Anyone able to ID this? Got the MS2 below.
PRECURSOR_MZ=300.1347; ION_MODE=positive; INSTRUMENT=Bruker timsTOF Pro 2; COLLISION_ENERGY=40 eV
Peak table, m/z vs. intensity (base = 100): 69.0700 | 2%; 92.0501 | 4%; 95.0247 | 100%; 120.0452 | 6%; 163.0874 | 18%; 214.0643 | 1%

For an [M+H]+ ion, the uncharged species has mass 300.1347 - 1.0073 = 299.1274 Da.
Q: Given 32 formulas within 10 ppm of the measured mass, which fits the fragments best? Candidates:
C9H17N9OS -0.8 ppm, 100%
C16H17N3O3 +1.4 ppm, 99%
C14H22NO4P -4.1 ppm, 100%
Rather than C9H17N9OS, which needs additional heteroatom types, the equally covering C16H17N3O3 is selected (+1.4 ppm, RDBE 10).
Sub-formulas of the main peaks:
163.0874 C9H11N2O+, loss of C7H7NO2
120.0452 C7H6NO+, loss of C9H12N2O2
95.0247 C4H3N2O+, loss of C12H15NO2
92.0501 C6H6N+, loss of C10H12N2O3
Parts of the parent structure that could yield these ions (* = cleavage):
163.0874 *C(=O)c1ccn(C2CCCC2)n1
95.0247 *C(=O)c1ccn(*)n1
92.0501 *Nc1cccc(*)c1
ID: O=C(O)c1cccc(NC(=O)c2ccn(C3CCCC3)n2)c1  FORMULA: C16H17N3O3
